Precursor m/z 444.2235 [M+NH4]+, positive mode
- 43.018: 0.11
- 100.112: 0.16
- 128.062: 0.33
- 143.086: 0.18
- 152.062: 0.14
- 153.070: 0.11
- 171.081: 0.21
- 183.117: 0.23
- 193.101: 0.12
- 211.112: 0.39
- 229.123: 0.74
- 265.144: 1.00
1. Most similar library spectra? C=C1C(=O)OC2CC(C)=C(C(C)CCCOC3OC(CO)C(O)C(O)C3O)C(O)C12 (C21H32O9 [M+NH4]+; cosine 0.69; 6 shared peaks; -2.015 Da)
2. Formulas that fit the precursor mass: C21H30O9 (+1.6 ppm), C15H31N4O8P (+4.0 ppm), C23H22N8O (-4.7 ppm); 71 CHNOPSFCl formulas within 5 ppm
3. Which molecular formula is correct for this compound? C21H30O9
4. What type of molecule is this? Terpene lactones
5. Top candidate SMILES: C12C(=C)C(OC3OC(CO)C(O)C(O)C3O)CC1C(C)(O)CCC1C(=C)C(=O)OC12
6. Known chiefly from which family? Asteraceae
7. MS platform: Orbitrap ID-X, MSn scans merged into one pseudo-MS2
8. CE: merged NCE 15/20/40/60
